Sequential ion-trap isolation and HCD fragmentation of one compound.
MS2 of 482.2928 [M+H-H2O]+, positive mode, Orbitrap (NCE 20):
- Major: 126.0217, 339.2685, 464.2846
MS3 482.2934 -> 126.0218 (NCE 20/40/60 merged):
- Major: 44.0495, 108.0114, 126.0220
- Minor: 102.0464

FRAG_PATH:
C26H44NO5S+ -(C24H36O2)-> C2H8NO3S+
1. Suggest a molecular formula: C26H45NO6S
2. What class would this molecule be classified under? Bile acids, alcohols and derivatives
3. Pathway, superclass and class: Terpenoids / Steroids / Cholane steroids
4. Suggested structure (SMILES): S(=O)(=O)(O)CCNC(=O)CCC(C)C1CCC2C3CCC4CC(O)CCC4(C)C3CC(O)C12C
5. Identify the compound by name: Taurodeoxycholic acid
6. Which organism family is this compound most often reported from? Hominidae
